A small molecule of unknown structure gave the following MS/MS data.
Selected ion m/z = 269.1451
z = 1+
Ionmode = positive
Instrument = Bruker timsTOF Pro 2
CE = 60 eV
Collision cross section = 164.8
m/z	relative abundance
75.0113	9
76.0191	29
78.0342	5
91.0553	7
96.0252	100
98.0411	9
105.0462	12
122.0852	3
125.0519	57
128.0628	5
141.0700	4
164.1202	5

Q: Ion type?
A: [M+H-NH3]+
Q: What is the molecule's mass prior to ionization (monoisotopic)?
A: 285.1641
Q: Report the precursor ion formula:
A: C17H18FN2+
Q: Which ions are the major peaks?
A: 125.0519 C6H6FN2+; 96.0252 C5H3FN+; 76.0191 C5H2N+
Q: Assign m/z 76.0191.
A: C5H2N+
Q: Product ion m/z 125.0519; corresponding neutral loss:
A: C11H12
Q: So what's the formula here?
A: C17H20FN3
Q: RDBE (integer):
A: 9
Q: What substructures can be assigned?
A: primary amine, aniline nitrogen, benzene ring, pyridine, piperidine, aryl fluoride
Q: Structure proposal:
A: NCC1(c2ccccc2)CCN(c2ncccc2F)CC1
